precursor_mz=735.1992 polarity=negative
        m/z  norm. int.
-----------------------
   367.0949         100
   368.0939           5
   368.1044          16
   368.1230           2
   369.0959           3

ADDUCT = [2M-H]-
FORMULA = C16H20N2O6S
PRECURSOR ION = C32H39N4O12S2-
INSTRUMENT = Bruker timsTOF Pro 2
COLLISION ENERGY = 20 eV
CCS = 267.2
